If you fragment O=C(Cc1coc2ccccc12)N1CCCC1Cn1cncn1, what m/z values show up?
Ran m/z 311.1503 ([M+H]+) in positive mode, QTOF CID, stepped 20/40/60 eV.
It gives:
- Abundant (above 30% of base peak): 242.1185 [C15H16NO2+]; 131.0500 [C9H7O+]
- Less abundant (5-30%): 103.0550 [C8H7+]; 84.0817 [C5H10N+]
- Low abundance (below 5%): 311.1511 [C17H19N4O2+]
Ion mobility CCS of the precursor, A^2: 161.6
